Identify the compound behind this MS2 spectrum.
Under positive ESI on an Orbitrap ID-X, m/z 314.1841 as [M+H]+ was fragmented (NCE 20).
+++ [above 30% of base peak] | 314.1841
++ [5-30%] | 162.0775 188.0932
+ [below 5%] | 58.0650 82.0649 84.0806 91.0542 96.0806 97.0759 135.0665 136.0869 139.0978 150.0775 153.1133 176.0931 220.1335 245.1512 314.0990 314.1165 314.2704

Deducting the [M+H]+ adduct from the precursor gives 314.1841 - 1.0073 = 313.1768 Da.
11 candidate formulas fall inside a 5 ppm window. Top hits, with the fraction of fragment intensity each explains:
C16H22F3N3 +0.8 ppm, 30%
C14H19N9 +1.5 ppm, 94%
C11H20FN9O -2.1 ppm, 74%
C13H23F4N3O -2.9 ppm, 43%
C14H19N9 was retained as the molecular formula: +1.5 ppm, RDBE 10, best fragment agreement.
Main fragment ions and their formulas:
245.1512 C12H17N6+, loss of C2H3N3
188.0932 C9H10N5+, loss of C5H10N4
162.0775 C7H8N5+, loss of C7H12N4
We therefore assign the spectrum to c1cnnn1CCN(C)C1CN(c2ccc3nnc(C)n3n2)C1, a compound of formula C14H19N9.
